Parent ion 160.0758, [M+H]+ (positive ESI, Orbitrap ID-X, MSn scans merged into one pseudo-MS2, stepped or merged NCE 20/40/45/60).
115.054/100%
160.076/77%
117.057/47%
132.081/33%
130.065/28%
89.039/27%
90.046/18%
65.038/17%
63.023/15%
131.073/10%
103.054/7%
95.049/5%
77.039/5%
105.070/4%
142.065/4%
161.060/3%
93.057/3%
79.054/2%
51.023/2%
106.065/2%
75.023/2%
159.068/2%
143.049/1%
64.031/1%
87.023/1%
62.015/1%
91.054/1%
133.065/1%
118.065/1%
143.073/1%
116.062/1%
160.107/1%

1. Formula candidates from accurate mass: C10H9NO (+0.7 ppm)
2. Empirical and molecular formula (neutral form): C10H9NO
3. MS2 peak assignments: 132.081 C9H10N+, 130.065 C9H8N+, 115.054 C9H7+
4. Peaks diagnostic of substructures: 77.039 = phenyl
5. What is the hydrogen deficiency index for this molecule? 7
6. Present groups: aniline nitrogen; benzene ring; furan
7. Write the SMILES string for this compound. c1ccc(N)cc1-c1ccco1
8. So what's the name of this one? 3-(furan-2-yl)aniline
